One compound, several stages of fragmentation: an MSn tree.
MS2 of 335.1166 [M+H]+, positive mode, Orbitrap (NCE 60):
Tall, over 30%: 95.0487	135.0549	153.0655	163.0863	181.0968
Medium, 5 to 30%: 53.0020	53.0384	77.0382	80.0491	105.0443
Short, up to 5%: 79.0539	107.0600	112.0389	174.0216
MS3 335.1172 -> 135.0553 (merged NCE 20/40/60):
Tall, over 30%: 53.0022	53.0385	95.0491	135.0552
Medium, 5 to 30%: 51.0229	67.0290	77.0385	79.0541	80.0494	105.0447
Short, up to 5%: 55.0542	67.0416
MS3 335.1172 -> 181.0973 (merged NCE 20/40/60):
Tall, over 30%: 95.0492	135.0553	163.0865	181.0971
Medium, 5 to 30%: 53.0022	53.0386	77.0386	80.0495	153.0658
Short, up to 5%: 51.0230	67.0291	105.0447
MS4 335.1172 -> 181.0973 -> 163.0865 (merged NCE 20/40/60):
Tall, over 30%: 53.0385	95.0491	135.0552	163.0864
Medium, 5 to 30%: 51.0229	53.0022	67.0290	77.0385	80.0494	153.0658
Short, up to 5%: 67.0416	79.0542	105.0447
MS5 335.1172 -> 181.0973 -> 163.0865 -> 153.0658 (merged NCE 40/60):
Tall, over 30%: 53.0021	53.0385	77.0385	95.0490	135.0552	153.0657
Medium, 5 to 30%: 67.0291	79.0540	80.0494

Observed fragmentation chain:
C15H19N4O3S+ -(C8H12N2O2S)-> C7H7N2O+
Deduce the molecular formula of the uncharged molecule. C15H18N4O3S. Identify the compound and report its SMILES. CCn1nc(C(=O)Nc2ccnc(S(C)(=O)=O)c2)cc1C1CC1. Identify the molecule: 5-cyclopropyl-1-ethyl-N-(2-methanesulfonylpyridin-4-yl)-1H-pyrazole-3-carboxamide.
